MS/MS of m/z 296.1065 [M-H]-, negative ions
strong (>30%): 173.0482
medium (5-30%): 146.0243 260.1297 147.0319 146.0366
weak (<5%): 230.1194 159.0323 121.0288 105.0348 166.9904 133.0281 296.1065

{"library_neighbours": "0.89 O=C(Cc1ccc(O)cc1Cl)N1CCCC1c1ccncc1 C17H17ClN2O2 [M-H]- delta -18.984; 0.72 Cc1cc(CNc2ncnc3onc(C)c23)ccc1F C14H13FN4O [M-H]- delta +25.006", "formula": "C15H20ClNO3", "fragments": "260.1297 C15H18NO3-; 173.0482 C10H7NO2-; 146.0243 C8H4NO2-", "groups": "amide; phenol; alcohol; benzene ring; piperidine; aryl chloride", "smiles": "CC1CCCN(C(=O)Cc2ccc(O)cc2Cl)C1CO", "instrument": "Bruker timsTOF Pro 2", "collision_energy": "40 eV", "ccs": "167.6"}
